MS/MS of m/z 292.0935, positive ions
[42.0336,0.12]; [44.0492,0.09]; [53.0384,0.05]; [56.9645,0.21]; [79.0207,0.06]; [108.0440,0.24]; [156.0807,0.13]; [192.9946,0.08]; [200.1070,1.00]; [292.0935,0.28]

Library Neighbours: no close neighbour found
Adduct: [M+H]+
Formula: C13H13N3O5
Fragments: 200.1070 C13H14NO+, 108.0440 C6H6NO+, 53.0384 C4H5+, 44.0492 C2H6N+, 42.0336 C2H4N+
Smiles: CC(=O)N1CC2CC(C1)c1cc([N+](=O)[O-])c([N+](=O)[O-])cc12
Instrument: Orbitrap ID-X
Collision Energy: NCE 45
